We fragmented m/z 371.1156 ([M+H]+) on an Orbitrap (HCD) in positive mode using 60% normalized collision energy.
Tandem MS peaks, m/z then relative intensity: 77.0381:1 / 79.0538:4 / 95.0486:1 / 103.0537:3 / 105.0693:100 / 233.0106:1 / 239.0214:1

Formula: C20H19ClN2O3
Groups: ester; benzene ring; pyridine; aryl chloride
Smiles: CCOC(=O)c1c(NCc2ccc(C)cc2)c2ccc(Cl)cc2[nH]c1=O
Name: ETHYL 7-CHLORO-4-{[(4-METHYLPHENYL)METHYL]AMINO}-2-OXO-1,2-DIHYDROQUINOLINE-3-CARBOXYLATE
